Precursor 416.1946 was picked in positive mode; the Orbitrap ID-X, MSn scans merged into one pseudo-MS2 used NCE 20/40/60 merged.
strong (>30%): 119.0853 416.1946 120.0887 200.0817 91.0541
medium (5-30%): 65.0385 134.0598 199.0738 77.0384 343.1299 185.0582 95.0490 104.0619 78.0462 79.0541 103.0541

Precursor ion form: [M]+. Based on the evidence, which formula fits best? C23H24N6O2. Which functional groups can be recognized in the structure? lactam; alcohol; aniline nitrogen; benzene ring; piperidine; pyrimidine. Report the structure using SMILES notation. CN1c2ccccc2C(=O)Nc2cnc(Nc3ccc(N4CCC(O)CC4)cc3)nc21. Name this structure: XMD16-5.
